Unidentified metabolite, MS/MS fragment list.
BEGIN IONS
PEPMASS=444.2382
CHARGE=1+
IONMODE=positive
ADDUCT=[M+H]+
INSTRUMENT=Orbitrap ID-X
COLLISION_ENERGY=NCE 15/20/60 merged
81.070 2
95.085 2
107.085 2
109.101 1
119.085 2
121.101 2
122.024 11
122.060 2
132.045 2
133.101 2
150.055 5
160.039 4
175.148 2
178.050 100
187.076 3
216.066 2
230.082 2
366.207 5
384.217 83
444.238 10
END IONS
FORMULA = C25H33NO6
NAME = Stachyin A
SMILES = CC(=O)OC1CC2(C)C(CCC(C)C23Cc2c(O)cc4c(c2O3)CNC4=O)C(C)(C)C1O
